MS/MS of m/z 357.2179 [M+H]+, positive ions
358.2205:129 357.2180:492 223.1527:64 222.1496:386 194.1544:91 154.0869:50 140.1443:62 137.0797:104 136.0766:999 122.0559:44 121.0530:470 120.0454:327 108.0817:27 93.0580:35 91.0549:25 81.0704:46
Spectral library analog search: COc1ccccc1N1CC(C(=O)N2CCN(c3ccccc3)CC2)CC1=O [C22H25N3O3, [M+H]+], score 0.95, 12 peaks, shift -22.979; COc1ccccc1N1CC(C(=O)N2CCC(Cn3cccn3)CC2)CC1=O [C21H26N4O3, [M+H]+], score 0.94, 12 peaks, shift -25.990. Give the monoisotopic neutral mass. 356.2100. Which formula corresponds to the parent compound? C21H28N2O3. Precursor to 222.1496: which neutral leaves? C8H9NO. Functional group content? amide, lactam, methoxy, benzene ring, piperidine. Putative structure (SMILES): COc1ccccc1N1CC(C(=O)N2CCCC3CCCCC32)CC1=O. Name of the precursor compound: 4-(decahydroquinoline-1-carbonyl)-1-(2-methoxyphenyl)pyrrolidin-2-one. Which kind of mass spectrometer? Bruker timsTOF Pro 2. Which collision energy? 20/40/60 eV combined. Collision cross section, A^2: 188.1.
